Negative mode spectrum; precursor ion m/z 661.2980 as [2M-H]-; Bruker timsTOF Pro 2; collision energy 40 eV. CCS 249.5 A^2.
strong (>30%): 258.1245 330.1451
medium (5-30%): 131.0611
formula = C17H21N3O4
groups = carboxylic acid; amide; benzene ring; pyrazole
smiles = Cn1nc(C(=O)N(CCC(=O)O)CC2CCCO2)c2ccccc21
